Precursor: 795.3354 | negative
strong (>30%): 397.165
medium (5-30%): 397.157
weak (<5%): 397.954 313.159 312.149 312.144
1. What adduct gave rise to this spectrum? [2M-H]-
2. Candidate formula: C19H22N6O4
3. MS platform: Bruker timsTOF Pro 2
4. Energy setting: 40 eV
5. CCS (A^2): 271.3
